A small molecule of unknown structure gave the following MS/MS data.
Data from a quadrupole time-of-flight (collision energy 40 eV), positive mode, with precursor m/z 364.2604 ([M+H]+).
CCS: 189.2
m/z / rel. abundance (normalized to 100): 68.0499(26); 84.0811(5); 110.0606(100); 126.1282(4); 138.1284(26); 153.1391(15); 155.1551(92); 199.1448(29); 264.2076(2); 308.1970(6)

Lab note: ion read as [M+H]+, so M = 364.2604 - 1.0073 = 363.2531 Da.
Formula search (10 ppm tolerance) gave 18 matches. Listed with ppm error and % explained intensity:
C20H33N3O3 +2.6 ppm, 100%
C14H34N7O2P +5.4 ppm, 100%
C13H30FN9O2 +6.8 ppm, 100%
Rather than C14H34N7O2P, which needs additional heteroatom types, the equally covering C20H33N3O3 is selected (+2.6 ppm, RDBE 6).
Reading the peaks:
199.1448 C10H19N2O2+, loss of C10H15NO
155.1551 C9H19N2+, loss of C11H15NO3
138.1284 C9H16N+, loss of C11H18N2O3
110.0606 C6H8NO+, loss of C14H26N2O2
68.0499 C4H6N+, loss of C16H28N2O3
Substructures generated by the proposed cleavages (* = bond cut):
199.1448 *OC(=O)N1CCCC1C1CCCCN1*
155.1551 *N1CCCCC1C1CCCN1*
110.0606 *Cc1c(C)noc1C
68.0499 *C1CCCN1*
Output: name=tert-butyl 2-{1-[(3,5-dimethyl-1,2-oxazol-4-yl)methyl]piperidin-2-yl}pyrrolidine-1-carboxylate; formula=C20H33N3O3; smiles=Cc1noc(C)c1CN1CCCCC1C1CCCN1C(=O)OC(C)(C)C
